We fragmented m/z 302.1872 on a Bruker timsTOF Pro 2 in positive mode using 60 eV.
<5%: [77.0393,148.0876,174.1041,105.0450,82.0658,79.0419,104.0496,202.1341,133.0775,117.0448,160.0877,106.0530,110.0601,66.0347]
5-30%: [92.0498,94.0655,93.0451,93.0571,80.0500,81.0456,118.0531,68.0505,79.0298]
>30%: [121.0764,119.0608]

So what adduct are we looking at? [M+H]+. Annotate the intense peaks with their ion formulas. 121.0764 C7H9N2+, 119.0608 C7H7N2+, 94.0655 C6H8N+, 93.0451 C5H5N2+, 92.0498 C6H6N+. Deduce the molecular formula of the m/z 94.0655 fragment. C6H8N+. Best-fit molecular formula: C17H23N3O2. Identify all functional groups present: amide; piperidine; pyrimidine. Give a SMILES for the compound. O=C(c1ccnc(C2CC2)n1)N1CCCC(OCC2CC2)C1.
